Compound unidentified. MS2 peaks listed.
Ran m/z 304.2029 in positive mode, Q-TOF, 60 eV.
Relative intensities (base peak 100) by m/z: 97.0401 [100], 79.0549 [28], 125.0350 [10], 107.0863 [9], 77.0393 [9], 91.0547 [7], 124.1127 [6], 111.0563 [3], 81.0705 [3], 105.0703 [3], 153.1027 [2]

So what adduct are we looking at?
[M+H]+
Which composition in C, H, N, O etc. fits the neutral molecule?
C17H25N3O2
Please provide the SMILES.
CC(C)Cn1[nH]c(CC(=O)NC2C3C4CCC(C4)C23)cc1=O
